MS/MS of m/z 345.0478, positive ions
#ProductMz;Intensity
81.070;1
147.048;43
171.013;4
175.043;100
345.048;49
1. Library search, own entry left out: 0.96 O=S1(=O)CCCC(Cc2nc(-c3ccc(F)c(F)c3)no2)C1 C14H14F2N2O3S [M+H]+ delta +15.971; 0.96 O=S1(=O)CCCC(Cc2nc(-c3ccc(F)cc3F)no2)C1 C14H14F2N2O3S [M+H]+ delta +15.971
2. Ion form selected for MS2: [M+H]+
3. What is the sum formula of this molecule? C14H14ClFN2O3S
4. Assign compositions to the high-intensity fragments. 171.013 C7H5ClFN2+, 147.048 C6H11O2S+
5. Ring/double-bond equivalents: 8
6. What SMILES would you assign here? O=S1(=O)CCCC(Cc2nc(-c3ccc(Cl)cc3F)no2)C1
7. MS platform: Bruker timsTOF Pro 2
8. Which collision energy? 20 eV
9. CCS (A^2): 171.4
